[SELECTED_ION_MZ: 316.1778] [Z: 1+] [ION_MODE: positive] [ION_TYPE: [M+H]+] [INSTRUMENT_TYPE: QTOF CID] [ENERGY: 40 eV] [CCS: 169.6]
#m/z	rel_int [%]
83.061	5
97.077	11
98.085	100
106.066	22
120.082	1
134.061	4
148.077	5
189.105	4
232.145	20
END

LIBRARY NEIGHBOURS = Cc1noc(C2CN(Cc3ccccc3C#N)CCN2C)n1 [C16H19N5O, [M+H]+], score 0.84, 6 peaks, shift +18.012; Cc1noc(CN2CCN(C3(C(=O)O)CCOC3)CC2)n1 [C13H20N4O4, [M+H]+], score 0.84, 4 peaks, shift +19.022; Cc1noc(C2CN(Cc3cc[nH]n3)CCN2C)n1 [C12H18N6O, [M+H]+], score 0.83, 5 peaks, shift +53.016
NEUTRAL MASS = 315.1695
FORMULA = C16H21N5O2
FRAGMENTS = 232.145 C13H18N3O+; 106.066 C7H8N+; 98.085 C5H10N2+; 97.077 C5H9N2+; 83.061 C4H7N2+
GROUPS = amide, tertiary amine, pyridine, piperazine
SMILES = c1(C2CN(C(=O)c3ncccc3CC)CCN2C)nc(C)no1
